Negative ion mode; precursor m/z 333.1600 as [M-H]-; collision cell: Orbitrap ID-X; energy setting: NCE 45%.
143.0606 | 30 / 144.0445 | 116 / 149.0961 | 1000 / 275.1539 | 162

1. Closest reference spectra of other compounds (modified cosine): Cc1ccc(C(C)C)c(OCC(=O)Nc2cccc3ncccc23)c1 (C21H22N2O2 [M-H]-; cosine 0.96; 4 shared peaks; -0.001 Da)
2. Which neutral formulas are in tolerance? C21H22N2O2 (-2.5 ppm), C10H24F2N4O6 (+2.6 ppm), C14H27N2O5P (+4.5 ppm); 19 CHNOPSFCl formulas within 5 ppm
3. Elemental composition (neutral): C21H22N2O2
4. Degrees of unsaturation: 12
5. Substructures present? amide, benzene ring, pyridine
6. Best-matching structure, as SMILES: CC(C)(C)c1ccc(OCC(=O)Nc2cccc3ncccc23)cc1
7. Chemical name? 2-(4-tert-butylphenoxy)-N-(5-quinolinyl)acetamide
